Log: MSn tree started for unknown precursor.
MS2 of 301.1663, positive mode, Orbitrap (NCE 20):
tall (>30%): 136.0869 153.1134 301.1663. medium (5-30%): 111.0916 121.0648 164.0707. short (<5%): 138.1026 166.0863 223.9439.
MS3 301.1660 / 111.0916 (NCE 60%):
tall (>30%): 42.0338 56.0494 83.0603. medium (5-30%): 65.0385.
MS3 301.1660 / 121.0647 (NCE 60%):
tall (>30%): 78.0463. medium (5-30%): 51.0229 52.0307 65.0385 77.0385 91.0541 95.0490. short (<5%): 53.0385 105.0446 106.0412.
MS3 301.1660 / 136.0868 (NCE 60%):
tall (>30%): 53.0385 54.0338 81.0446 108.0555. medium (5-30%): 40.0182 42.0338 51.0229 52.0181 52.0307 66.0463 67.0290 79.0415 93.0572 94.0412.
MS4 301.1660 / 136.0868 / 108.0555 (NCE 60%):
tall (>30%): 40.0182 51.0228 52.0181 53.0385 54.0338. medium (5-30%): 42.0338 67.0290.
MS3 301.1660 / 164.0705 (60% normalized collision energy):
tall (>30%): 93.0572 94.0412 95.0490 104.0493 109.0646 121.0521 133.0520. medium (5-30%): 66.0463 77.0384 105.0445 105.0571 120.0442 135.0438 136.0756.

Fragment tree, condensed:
C16H21N4O2+, minus C10H10N2O2 gives C6H11N2+
C16H21N4O2+, minus C8H12N4O gives C8H9O+
C16H21N4O2+, minus C9H11NO2 gives C7H10N3+, minus C2H4 gives C5H6N3+
C16H21N4O2+, minus C7H11N3 gives C9H10NO2+
adduct: [M+H]+
formula: C16H20N4O2
smiles: CCn1ncc(C=NNC(=O)Cc2ccc(OC)cc2)c1C
